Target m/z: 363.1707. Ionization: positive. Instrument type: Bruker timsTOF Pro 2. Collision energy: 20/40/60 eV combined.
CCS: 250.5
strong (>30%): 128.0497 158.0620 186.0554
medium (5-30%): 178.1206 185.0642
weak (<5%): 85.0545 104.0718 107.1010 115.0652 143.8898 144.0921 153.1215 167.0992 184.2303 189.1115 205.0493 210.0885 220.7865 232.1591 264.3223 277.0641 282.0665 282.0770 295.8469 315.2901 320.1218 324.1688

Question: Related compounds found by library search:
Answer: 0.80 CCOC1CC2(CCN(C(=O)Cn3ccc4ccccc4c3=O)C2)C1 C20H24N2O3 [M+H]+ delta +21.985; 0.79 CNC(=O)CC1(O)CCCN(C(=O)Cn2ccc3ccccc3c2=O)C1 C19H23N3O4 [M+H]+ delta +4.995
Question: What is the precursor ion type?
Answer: [M+H]+
Question: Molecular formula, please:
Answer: C22H22N2O3
Question: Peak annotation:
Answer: 186.0554 C11H8NO2+, 178.1206 C11H16NO+, 128.0497 C9H6N+
Question: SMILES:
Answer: c1ccc2c(=O)n(CC(=O)N3CCCc4cc(OC)ccc4C3)ccc2c1
